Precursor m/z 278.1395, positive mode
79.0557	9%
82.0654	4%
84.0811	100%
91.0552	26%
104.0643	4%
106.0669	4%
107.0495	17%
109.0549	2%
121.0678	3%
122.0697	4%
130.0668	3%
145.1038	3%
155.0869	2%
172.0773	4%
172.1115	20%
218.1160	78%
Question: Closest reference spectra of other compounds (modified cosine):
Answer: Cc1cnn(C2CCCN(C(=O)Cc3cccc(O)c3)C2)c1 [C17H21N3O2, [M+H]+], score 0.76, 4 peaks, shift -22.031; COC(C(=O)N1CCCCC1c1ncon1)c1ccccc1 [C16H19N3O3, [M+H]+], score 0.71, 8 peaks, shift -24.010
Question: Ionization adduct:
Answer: [M+H]+
Question: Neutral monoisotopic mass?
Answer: 277.1314
Question: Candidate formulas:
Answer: C15H19NO4 (+2.9 ppm), C15H20ClN3 (-8.5 ppm), C8H16FN7O3 (+8.5 ppm); 16 CHNOPSFCl formulas within 10 ppm
Question: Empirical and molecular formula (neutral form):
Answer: C15H19NO4
Question: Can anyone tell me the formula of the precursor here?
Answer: C15H20NO4+
Question: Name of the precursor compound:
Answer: 1-(2-methoxy-2-phenylacetyl)piperidine-2-carboxylic acid
Question: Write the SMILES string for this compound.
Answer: COC(C(=O)N1CCCCC1C(=O)O)c1ccccc1
Question: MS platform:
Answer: Bruker timsTOF Pro 2
Question: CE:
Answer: 40 eV
Question: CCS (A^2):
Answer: 157.7
